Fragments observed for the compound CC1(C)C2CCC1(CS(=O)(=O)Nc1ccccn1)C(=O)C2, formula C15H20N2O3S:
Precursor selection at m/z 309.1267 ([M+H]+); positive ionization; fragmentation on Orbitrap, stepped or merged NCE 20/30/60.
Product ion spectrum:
[43.0176, 119] (C2H3O+), [67.0538, 326] (C5H7+), [81.0694, 673] (C6H9+), [91.0538, 80] (C7H7+), [93.0695, 266] (C7H9+), [95.0600, 248] (C5H7N2+), [105.0694, 121] (C8H9+), [107.0851, 230] (C8H11+), [109.1007, 849] (C8H13+), [123.1164, 404] (C9H15+)
[133.1007, 164] (C10H13+), [151.1113, 694] (C10H15O+), [215.0735, 519] (C10H15O3S+), [227.1540, 471], [291.1161, 999] (C15H19N2O2S+), [309.1263, 987] (C15H21N2O3S+)
